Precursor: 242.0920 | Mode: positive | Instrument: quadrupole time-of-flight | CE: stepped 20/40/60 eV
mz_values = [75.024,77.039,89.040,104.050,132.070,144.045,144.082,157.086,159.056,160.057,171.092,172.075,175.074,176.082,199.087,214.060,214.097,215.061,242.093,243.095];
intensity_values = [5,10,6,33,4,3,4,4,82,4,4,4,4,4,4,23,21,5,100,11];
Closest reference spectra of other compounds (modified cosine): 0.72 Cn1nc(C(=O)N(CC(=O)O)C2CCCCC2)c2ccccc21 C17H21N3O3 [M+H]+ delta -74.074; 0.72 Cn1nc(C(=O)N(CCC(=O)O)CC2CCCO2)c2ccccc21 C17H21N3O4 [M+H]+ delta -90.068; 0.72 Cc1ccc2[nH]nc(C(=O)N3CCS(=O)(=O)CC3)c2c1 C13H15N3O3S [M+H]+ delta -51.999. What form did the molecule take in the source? [M+H-H2O]+. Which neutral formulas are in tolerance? C13H13N3O3 (-1.6 ppm), C13H16ClF2N (+5.2 ppm), C10H20ClF2NS (-7.8 ppm), C12H18ClNO3 (-8.6 ppm); 19 CHNOPSFCl formulas within 10 ppm. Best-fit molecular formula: C13H13N3O3. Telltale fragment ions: 77.039 = phenyl. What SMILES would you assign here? Cc1ccc(-c2noc(C3CCOC(=O)N3)n2)cc1.
